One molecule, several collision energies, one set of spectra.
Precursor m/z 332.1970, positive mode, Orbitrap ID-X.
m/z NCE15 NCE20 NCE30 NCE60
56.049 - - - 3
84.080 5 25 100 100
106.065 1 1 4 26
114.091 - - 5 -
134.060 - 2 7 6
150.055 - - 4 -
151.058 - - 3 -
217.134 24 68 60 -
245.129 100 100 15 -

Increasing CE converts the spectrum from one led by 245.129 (C14H17N2O2+) to one led by 84.080 (C5H10N+).
adduct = [M+H]+
fragments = 245.129 C14H17N2O2+; 217.134 C13H17N2O+; 106.065 C7H8N+; 84.080 C5H10N+
formula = C18H25N3O3
smiles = CC(C(=O)N1CCCCC1C(=O)N1CCOCC1)c1cccnc1
